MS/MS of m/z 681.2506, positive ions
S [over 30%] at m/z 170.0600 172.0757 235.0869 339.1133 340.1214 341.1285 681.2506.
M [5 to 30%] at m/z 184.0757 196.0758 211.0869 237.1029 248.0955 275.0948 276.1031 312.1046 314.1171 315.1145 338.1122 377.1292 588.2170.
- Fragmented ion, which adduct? [M+H]+
- MONOISOTOPIC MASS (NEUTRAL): 680.2424
- Formula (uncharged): C44H32N4O4
- Instrument: Orbitrap ID-X
- CE: merged NCE 20/60
